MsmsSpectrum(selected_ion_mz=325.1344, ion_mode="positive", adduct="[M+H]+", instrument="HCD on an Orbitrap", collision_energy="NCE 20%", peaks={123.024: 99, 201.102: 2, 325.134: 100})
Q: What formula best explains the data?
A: C19H17FN2O2
Q: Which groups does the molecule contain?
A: amide, benzene ring, piperidine, aryl fluoride
Q: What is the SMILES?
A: O=C(c1ccc(F)cc1)N1CCC(c2nc3ccccc3o2)CC1
